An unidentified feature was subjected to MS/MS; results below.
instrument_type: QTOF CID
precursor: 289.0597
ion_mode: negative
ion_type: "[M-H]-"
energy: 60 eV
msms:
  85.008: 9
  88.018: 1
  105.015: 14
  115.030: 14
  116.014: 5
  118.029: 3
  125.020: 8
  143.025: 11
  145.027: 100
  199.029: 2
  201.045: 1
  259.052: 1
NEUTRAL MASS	290.0667
PRECURSOR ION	C15H8F3N2O-
FRAGMENTS	145.027 C7H4F3-, 143.025 C8H3N2O-, 125.020 C7H3F2-, 118.029 C7H4NO-, 116.014 C7H2NO-, 115.030 C7H3N2-, 105.015 C7H2F-, 85.008 C7H-
FORMULA	C15H9F3N2O
RDBE	11
GROUPS	amide, nitrile, benzene ring, trifluoromethyl
SMILES	N#Cc1cccc(NC(=O)c2ccc(C(F)(F)F)cc2)c1
NAME	N-(3-cyanophenyl)-4-(trifluoromethyl)benzamide
